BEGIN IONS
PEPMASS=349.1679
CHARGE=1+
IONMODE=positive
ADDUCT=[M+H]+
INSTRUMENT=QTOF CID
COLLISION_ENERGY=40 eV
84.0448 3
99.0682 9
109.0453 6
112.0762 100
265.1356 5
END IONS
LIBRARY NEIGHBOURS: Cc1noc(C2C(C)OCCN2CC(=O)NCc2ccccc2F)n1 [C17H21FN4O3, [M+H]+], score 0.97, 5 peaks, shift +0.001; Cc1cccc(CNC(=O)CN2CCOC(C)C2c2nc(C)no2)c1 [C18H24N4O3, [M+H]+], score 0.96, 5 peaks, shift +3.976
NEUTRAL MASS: 348.1598
FORMULA: C17H21FN4O3
DIAGNOSTIC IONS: 109.0453 = fluorobenzyl
GROUPS: amide, tertiary amine, benzene ring, morpholine, aryl fluoride
SMILES: c1(F)ccc(CNC(=O)CN2CCOC(C)C2c2nc(C)no2)cc1
